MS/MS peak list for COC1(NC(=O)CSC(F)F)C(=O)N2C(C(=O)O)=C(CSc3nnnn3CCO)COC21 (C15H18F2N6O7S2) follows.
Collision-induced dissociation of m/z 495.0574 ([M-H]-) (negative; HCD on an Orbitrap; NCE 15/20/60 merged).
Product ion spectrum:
mid-size peaks, 5-30%: 42.0093 / 82.9767 | big peaks, 30-100%: 145.0181
